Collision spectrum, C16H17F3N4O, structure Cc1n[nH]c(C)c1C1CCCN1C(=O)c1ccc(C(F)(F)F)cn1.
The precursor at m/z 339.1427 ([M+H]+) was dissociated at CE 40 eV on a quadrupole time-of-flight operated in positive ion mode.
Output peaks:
HIGH, > 30 %: 146.022 [C6H3F3N+] 174.017 [C7H3F3NO+] | MID, 5–30 %: 109.077 149.108 164.033 243.075 [C11H10F3N2O+] | LOW, ≤ 5 %: 93.058 108.082 134.084 [C8H10N2+] 192.028
